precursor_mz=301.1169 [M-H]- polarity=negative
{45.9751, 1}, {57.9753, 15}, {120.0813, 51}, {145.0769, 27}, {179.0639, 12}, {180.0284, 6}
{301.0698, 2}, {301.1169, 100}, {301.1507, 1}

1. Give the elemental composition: C17H19FN2S
2. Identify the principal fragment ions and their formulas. 180.0284 C9H7FNS-, 179.0639 C9H11N2S-, 120.0813 C8H10N-, 57.9753 CNS-
3. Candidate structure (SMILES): Cc1ccc(C)c(NC(=S)NCCc2ccc(F)cc2)c1
4. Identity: 1-(2,5-dimethylphenyl)-3-[2-(4-fluorophenyl)ethyl]thiourea
5. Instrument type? Orbitrap ID-X, MSn scans merged into one pseudo-MS2
6. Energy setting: merged NCE 15/20/30/40/60
